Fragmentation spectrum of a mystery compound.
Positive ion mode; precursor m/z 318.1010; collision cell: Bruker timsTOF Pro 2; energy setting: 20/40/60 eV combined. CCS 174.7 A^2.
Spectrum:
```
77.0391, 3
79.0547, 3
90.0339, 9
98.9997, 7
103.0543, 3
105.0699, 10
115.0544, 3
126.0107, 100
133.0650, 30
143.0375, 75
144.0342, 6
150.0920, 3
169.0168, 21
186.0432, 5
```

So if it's [M+H]+, the molecule itself is 318.1010 - 1.0073 = 317.0937 Da.
Taking C16H16ClN3O2 from the 55 candidates at 10 ppm (+2.0 ppm error, RDBE 10).
Key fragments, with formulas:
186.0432 C7H9ClN3O+, loss of C9H8O
169.0168 C7H6ClN2O+, loss of C9H11NO
143.0375 C6H8ClN2+, loss of C10H9NO2
133.0650 C9H9O+, loss of C7H8ClN3O
126.0107 C6H5ClN+, loss of C10H12N2O2
105.0699 C8H9+, loss of C8H8ClN3O2
90.0339 C6H4N+, loss of C10H13ClN2O2
Substructures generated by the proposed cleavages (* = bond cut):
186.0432 *NC(=O)NCc1ccc(Cl)cn1
169.0168 *C(=O)NCc1ccc(Cl)cn1
143.0375 *NCc1ccc(Cl)cn1
133.0650 *C1c2ccccc2CC1O
Record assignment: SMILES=O=C(NCc1ccc(Cl)cn1)NC1c2ccccc2CC1O; formula=C16H16ClN3O2
